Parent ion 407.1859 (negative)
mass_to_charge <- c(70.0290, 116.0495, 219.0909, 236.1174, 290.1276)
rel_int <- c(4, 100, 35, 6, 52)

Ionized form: [M-H]-. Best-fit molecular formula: C26H24N4O. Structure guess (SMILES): [nH]1c(C(Cc2ccccc2)NC(=O)CCn2ccc3ccccc32)nc2ccccc12. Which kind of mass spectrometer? Orbitrap ID-X. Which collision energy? 30% (normalized).
